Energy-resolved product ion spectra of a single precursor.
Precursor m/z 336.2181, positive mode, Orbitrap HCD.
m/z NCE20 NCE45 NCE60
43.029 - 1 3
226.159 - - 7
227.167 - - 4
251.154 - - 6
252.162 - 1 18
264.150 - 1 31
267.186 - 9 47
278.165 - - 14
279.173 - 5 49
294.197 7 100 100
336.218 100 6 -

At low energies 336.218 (C20H26N5+) dominates the spectrum; 294.197 (C19H24N3+) does so at high energies.
{"adduct": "[M+H]+", "formula": "C20H25N5", "smiles": "CC(C)(C)c1ccnc(-c2cc(C(C)(C)C)cc(C(N)=NC#N)n2)c1"}
